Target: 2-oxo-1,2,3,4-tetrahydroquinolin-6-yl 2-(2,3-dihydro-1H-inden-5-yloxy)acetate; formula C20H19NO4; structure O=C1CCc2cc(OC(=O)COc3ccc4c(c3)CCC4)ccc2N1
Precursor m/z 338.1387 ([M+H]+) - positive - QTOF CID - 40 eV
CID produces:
Big peaks (> 30 %): m/z 163.063 [C9H9NO2+] / 164.071 [C9H10NO2+]
Mid-size peaks (5–30 %): m/z 117.070 [C9H9+] / 119.086 [C9H11+] / 122.061 [C7H8NO+] / 133.065 [C9H9O+] / 135.068 [C8H9NO+] / 148.076 [C9H10NO+] / 161.084 [C10H11NO+] / 162.055 [C9H8NO2+]
Small peaks (≤ 5 %): m/z 91.055 [C7H7+] / 146.060 [C9H8NO+] / 147.081 [C10H11O+] / 160.076 [C10H10NO+] / 176.071 [C10H10NO2+]
